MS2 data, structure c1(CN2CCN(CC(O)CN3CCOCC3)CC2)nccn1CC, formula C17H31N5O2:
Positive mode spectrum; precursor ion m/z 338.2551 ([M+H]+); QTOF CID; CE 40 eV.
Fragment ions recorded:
TALL, over 30% | 109.0763 [C6H9N2+],100.0760 [C5H10NO+]
MEDIUM, 5 to 30% | 113.1076 [C6H13N2+],144.1020 [C7H14NO2+],81.0453 [C4H5N2+],111.0923 [C6H11N2+],157.1341 [C8H17N2O+],98.0836 [C5H10N2+]
SHORT, up to 5% | 70.0662 [C4H8N+],155.1183 [C8H15N2O+],112.0759 [C6H10NO+],242.1873 [C12H24N3O2+],86.0972 [C5H12N+]
Collision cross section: 183.6
